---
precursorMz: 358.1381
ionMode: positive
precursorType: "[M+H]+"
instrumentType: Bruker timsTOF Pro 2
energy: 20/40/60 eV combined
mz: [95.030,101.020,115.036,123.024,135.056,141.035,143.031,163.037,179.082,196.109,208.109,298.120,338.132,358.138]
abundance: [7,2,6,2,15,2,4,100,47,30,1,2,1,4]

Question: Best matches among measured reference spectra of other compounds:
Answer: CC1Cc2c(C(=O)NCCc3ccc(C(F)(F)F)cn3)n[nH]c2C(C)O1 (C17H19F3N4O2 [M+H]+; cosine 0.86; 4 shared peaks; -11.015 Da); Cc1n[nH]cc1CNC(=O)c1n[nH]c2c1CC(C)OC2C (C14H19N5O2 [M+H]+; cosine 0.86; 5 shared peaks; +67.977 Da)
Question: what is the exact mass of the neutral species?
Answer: 357.1300
Question: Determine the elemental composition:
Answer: C16H18F3N3O3
Question: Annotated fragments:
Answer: 196.109 C9H14N3O2+; 163.037 C7H6F3O+; 115.036 C6H5F2+
Question: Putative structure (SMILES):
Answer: Cc1occ(C(F)(F)F)c1CNC(=O)c1n[nH]c2c1CC(C)OC2C
